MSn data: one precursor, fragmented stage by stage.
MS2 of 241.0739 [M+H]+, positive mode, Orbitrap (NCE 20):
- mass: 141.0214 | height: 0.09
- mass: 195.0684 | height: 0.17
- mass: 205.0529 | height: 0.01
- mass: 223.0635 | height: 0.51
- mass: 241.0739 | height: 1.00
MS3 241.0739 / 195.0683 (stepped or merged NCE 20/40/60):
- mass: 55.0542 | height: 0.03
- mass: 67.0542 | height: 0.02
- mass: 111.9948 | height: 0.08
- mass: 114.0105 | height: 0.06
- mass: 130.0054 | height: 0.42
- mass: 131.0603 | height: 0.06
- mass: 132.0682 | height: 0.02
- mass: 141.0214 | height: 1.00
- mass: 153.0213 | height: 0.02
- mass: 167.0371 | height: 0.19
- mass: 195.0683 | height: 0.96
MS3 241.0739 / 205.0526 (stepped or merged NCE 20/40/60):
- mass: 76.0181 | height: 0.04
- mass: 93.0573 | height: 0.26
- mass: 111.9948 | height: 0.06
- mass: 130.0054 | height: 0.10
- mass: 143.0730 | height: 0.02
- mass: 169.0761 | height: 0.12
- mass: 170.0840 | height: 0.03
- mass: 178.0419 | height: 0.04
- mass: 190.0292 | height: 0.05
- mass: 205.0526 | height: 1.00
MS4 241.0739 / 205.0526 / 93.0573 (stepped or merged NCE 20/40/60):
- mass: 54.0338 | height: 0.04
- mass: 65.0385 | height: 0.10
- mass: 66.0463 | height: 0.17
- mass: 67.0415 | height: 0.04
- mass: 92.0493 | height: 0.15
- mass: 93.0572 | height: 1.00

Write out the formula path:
C11H14ClN2O2+, minus CH2O2 gives C10H12ClN2+
C11H14ClN2O2+, minus H4O2 gives C11H10ClN2+, minus C5H3ClN gives C6H7N+
{"formula": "C11H13ClN2O2", "smiles": "C1CN(c2ccc(Cl)cn2)CCC1C(=O)O", "name": "1-(5-chloropyridin-2-yl)piperidine-4-carboxylic acid"}
